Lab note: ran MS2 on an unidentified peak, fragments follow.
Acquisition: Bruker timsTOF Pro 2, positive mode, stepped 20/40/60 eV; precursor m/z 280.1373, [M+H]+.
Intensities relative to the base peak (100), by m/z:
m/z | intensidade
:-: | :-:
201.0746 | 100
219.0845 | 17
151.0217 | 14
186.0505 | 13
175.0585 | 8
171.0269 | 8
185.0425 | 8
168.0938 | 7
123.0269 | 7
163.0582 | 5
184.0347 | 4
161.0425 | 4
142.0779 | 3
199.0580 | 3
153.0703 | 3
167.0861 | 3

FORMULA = C15H21NO2S
SMILES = Cc1ccc(SC2CCCC2)c(C(=O)NCCO)c1
